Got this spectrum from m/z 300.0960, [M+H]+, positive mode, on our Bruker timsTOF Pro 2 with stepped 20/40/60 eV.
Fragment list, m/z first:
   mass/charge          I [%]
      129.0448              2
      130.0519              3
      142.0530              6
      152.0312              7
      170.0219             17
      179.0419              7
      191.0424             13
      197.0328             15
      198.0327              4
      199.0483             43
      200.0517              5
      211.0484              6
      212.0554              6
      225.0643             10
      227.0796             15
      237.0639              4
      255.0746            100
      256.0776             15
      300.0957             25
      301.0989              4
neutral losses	CH3NO (formamide (or NH3 + CO)) to 255.0746
formula	C13H12F3N3O2
groups	amide, aniline nitrogen, nitrile, benzene ring, morpholine, trifluoromethyl
smiles	N#Cc1ccc(N2CCOC(C(N)=O)C2)cc1C(F)(F)F
